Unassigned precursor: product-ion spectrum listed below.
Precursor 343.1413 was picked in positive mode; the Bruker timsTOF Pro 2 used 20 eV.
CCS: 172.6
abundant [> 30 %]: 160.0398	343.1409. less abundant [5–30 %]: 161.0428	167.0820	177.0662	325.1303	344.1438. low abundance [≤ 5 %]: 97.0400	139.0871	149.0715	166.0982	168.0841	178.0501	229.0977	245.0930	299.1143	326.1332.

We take [M+H]+, so the intact neutral weighs 343.1413 - 1.0073 = 342.1340 Da.
Entry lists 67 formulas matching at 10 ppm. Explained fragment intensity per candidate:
C10H18N10O2S +1.6 ppm, 79%
C17H18N4O4 +3.6 ppm, 85%
C12H19ClN8O2 +6.1 ppm, 82%
C14H22N4O4S -6.3 ppm, 79%
Fragment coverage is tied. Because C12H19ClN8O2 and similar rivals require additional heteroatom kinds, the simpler C17H18N4O4 is chosen (+3.6 ppm; RDBE 11).
How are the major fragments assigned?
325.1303 C17H17N4O3+, loss of water (H2O)
177.0662 C9H9N2O2+, loss of C8H10N2O2
167.0820 C8H11N2O2+, loss of C9H8N2O2
160.0398 C9H6NO2+, loss of C8H13N3O2
We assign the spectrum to 2-methyl-N-[(3S,4S)-4-[(1-methyl-1H-pyrazol-4-yl)oxy]oxolan-3-yl]-1,3-benzoxazole-4-carboxamide, formula C17H18N4O4, SMILES c1ccc(C(=O)NC2COCC2Oc2cnn(C)c2)c2nc(C)oc12.
